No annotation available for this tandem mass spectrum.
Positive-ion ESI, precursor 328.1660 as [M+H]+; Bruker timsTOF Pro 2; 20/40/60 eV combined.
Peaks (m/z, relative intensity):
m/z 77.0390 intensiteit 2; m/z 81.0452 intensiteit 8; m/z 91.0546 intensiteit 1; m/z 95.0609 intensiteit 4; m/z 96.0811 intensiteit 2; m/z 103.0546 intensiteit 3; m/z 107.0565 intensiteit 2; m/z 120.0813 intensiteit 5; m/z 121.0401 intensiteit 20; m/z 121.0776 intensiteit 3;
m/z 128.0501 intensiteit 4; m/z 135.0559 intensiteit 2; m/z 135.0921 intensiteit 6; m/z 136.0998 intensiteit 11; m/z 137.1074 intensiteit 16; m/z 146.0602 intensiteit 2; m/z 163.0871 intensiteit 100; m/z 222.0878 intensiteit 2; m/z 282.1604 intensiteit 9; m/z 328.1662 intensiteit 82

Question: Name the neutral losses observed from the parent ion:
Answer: CH2O2 (formic acid (or H2O + CO)) to 282.1604
Question: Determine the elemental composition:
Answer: C18H21N3O3
Question: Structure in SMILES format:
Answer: CC1CCn2ncc(C(=O)NC(Cc3ccccc3)C(=O)O)c2C1
